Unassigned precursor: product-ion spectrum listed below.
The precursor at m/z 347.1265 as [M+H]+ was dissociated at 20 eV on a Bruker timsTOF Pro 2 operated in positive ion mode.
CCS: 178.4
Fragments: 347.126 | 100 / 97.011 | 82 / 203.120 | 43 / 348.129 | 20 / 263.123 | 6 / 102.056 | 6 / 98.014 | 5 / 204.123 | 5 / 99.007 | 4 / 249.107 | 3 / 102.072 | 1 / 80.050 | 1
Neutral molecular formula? C15H23FN2O2S2. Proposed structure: CSCCC(O)C(=O)NCC1CC(F)CN1Cc1cccs1. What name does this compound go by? N-{[(2S,4S)-4-fluoro-1-[(thiophen-2-yl)methyl]pyrrolidin-2-yl]methyl}-2-hydroxy-4-(methylsulfanyl)butanamide.
